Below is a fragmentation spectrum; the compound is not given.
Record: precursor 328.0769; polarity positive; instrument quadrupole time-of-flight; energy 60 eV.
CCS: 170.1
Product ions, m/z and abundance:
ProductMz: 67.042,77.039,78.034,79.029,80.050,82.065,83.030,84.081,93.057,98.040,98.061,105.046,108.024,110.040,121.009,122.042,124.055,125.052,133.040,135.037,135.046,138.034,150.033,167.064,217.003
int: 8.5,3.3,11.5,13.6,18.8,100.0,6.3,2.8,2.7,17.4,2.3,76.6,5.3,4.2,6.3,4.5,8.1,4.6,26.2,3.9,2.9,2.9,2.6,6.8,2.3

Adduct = [M+H-NH3]+
Neutral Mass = 344.0955
Precursor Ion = C13H15FN3O4S+
Fragments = 133.040 C7H5N2O+; 82.065 C5H8N+; 80.050 C5H6N+; 78.034 C5H4N+; 67.042 C4H5N+
Diagnostic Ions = 84.081 = tetrahydropyridinium (piperidine type)
Formula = C13H17FN4O4S
Smiles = N1(S(N)(=O)=O)CCC(C(=O)Nc2ccc(F)c(C(N)=O)c2)CC1
